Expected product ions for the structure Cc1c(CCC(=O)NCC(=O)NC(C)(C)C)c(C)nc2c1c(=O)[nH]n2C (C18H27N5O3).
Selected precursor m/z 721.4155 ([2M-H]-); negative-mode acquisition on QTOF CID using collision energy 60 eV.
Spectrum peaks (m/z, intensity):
129.1035 13
188.0830 2
230.0929 16
243.1252 10
360.2038 100
